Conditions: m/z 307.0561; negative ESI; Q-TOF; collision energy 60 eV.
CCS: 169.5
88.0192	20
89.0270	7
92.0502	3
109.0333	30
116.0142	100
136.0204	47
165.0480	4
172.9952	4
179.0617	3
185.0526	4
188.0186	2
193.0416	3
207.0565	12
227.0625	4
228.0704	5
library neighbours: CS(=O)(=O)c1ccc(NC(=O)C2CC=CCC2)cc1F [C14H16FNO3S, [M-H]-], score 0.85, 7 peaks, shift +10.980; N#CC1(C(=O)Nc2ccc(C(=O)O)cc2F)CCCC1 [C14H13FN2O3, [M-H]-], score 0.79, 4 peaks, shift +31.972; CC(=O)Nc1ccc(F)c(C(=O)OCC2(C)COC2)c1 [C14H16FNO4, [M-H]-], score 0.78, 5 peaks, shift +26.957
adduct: [M-H]-
candidate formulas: C14H13FN2O3S (+0.9 ppm), C13H15ClF2O4 (+2.2 ppm), C9H20Cl2FN2O2P (+3.3 ppm), C11H11F3N2O5 (+4.4 ppm), C16H11F3O3 (-8.6 ppm); 75 CHNOPSFCl formulas within 10 ppm
formula: C14H13FN2O3S
fragments: 228.0704 C13H9FN2O-, 207.0565 C13H7N2O-, 185.0526 C11H6FN2-, 172.9952 C6H4FNO2S-, 136.0204 C7H3FNO-, 116.0142 C7H2NO-, 89.0270 C6H3N-, 88.0192 C6H2N-
smiles: c1ccnc(C)c1C(=O)Nc1ccc(S(C)(=O)=O)c(F)c1
name: N-(3-fluoro-4-methanesulfonylphenyl)-2-methylpyridine-3-carboxamide
